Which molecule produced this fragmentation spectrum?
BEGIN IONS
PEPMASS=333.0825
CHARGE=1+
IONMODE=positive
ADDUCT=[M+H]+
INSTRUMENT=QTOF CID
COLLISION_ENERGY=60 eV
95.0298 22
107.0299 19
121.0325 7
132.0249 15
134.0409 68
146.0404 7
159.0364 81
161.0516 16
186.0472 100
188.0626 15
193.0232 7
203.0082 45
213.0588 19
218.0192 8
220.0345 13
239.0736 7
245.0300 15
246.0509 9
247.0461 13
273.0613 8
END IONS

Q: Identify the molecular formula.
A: C15H13FN4O2S
Q: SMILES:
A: COC(=O)C(C)Sc1ncnc2c1cnn2-c1ccc(F)cc1
